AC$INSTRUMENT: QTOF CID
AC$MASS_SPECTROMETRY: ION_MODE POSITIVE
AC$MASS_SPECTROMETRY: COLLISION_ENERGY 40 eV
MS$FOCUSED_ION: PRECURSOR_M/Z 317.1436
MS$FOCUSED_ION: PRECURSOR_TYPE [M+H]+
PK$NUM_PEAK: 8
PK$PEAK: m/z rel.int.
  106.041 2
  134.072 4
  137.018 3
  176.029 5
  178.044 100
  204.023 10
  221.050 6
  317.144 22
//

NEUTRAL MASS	316.1358
PRECURSOR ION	C16H21N4OS+
FRAGMENTS	221.050 C9H9N4OS+; 204.023 C9H6N3OS+; 178.044 C8H8N3S+; 176.029 C8H6N3S+
FORMULA	C16H20N4OS
RDBE	9
GROUPS	amide, thiazole, pyrimidine
SMILES	Cc1nc(-c2ncccn2)sc1C(=O)NCC1CCCCC1
